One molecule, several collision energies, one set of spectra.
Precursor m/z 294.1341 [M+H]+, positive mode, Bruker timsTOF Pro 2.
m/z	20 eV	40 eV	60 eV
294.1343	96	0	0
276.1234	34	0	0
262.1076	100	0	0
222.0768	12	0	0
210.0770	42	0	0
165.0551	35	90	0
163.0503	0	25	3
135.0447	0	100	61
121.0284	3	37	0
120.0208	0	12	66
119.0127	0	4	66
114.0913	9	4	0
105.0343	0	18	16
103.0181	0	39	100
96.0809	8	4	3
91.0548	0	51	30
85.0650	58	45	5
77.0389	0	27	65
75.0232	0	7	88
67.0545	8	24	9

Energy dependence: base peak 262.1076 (C14H16NO4+) at low CE -> 103.0181 (C7H3O+) at high CE.
{"fragments": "276.1234 C15H18NO4+, 262.1076 C14H16NO4+, 222.0768 C11H12NO4+, 210.0770 C10H12NO4+, 165.0551 C9H9O3+, 135.0447 C8H7O2+, 121.0284 C7H5O2+, 120.0208 C7H4O2+", "formula": "C15H19NO5", "smiles": "COC(=O)c1ccc(OCC(=O)NCC2CCCO2)cc1"}
